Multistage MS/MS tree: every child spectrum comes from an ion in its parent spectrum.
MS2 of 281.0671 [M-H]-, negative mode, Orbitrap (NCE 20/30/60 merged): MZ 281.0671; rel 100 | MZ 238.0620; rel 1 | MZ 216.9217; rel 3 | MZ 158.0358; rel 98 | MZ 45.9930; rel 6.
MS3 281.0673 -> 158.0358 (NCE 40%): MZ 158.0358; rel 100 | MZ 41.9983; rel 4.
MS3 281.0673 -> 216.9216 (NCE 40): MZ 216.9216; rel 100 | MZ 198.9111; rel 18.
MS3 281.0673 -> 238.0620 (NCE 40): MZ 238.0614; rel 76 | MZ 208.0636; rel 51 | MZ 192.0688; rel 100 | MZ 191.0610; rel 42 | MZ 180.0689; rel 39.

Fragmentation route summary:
C14H9N4O3- -(C6H5NO2)-> C8H4N3O-
C14H9N4O3- -(CHNO)-> C13H8N3O2-
From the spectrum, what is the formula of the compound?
C14H10N4O3
Class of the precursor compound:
Organoheterocyclic compounds > Benzimidazoles
Report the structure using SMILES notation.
O=C(Nc1nc2ccccc2[nH]1)c1cccc([N+](=O)[O-])c1
